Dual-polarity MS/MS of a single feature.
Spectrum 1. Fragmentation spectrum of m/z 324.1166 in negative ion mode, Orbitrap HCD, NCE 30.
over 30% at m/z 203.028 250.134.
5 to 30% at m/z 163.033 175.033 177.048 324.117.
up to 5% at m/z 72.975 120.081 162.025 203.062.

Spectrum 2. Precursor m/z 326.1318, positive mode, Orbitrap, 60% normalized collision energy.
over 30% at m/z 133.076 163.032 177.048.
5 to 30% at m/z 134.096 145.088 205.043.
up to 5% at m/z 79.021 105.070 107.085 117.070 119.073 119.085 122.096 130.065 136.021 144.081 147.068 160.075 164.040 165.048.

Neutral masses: 325.1239 from 324.1166 as [M-H]-, 325.1245 from 326.1318 as [M+H]+.
Formula: C18H19N3OS
Fragments: from the [M-H]- precursor, 203.028 C10H7N2OS-, 177.048 C9H9N2S-, 175.033 C9H7N2S-, 163.033 C8H7N2S-, 120.081 C8H10N-
Smiles: c1cc(C)cc2[nH]c(SCC(=O)Nc3ccc(C)c(C)c3)nc12
